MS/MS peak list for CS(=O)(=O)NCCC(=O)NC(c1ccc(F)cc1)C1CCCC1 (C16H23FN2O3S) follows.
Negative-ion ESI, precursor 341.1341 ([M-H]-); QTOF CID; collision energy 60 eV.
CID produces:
```
78.973 59.8% [HNO2S-]
78.985 11.1% [CH3O2S-]
93.054 6.5%
93.997 98.2% [CH4NO2S-]
95.030 100.0% [C6H4F-]
109.044 8.6% [C2H9N2OS-]
137.042 34.9% [C8H6FO-]
189.111 4.6%
234.133 4.1%
```
CCS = 188.3
